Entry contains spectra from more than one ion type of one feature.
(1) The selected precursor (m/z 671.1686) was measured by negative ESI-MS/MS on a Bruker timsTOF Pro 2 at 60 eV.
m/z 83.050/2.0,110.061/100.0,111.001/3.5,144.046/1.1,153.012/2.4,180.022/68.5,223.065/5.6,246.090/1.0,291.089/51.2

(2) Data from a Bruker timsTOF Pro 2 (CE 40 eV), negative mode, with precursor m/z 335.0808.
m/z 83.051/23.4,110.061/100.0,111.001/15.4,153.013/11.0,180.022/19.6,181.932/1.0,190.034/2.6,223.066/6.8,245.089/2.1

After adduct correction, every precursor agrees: 336.0879 from 671.1686 as [2M-H]-, 336.0881 from 335.0808 as [M-H]-.
Q: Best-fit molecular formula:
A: C16H17ClN2O4
Q: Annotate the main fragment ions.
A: from the [M-H]- precursor, 180.022 C9H7ClNO-; 153.013 C8H6ClO-; 111.001 C6H4Cl-; 110.061 C6H8NO-; 83.051 C5H7O-
Q: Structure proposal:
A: N1(C(=O)C2(C(=O)O)CC2)CCN(C(=O)c2ccc(Cl)cc2)CC1
